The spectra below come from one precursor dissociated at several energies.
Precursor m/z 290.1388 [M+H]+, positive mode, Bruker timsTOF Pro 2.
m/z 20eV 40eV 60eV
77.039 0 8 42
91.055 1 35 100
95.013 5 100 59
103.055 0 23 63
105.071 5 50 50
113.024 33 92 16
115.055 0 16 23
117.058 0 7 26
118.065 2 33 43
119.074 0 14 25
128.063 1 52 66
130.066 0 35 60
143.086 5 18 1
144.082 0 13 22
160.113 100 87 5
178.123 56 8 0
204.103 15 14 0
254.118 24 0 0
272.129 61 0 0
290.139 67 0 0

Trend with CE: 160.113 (C11H14N+) dominant early, 91.055 (C7H7+) dominant late.
1. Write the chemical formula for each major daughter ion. 272.129 C16H18NO3+, 254.118 C16H16NO2+, 204.103 C12H14NO2+, 178.123 C11H16NO+, 160.113 C11H14N+, 144.082 C10H10N+, 143.086 C11H11+, 130.066 C9H8N+
2. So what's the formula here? C16H19NO4
3. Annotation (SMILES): c1ccccc1C1CN(C(=O)C2(C(=O)O)CC2)CC(C)O1
